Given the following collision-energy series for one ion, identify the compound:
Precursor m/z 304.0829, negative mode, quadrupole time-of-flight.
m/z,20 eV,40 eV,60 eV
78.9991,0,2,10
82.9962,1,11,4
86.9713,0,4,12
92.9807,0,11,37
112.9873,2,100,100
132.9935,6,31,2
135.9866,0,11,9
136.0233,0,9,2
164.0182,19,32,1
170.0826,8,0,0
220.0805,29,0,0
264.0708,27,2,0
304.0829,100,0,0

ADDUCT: [M-H]-
FORMULA: C13H17F2NO3S
SMILES: O=C(NCCC1(O)CCOCC1)c1ccsc1C(F)F
NAME: 2-(difluoromethyl)-N-[2-(4-hydroxyoxan-4-yl)ethyl]thiophene-3-carboxamide
